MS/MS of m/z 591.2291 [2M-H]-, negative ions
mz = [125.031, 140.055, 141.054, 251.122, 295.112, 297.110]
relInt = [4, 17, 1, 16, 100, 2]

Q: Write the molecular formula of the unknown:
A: C14H20N2O3S
Q: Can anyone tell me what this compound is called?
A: 2-{[1-(4-tert-butyl-1,3-thiazol-2-yl)ethyl]carbamoyl}cyclopropane-1-carboxylic acid
Q: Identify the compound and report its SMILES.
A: OC(=O)C1CC1C(=O)NC(C)c1nc(C(C)(C)C)cs1
Q: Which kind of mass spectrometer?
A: Bruker timsTOF Pro 2
Q: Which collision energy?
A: 20/40/60 eV combined
